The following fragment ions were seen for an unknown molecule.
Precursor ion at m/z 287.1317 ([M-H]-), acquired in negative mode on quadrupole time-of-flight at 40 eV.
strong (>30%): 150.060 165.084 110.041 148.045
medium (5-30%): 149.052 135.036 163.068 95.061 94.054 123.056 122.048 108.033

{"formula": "C15H17FN4O", "groups": "amide, aniline nitrogen, benzene ring, imidazole, aryl fluoride", "smiles": "CCc1nc(C(=O)N2CCN(C)c3cc(F)ccc32)c[nH]1"}
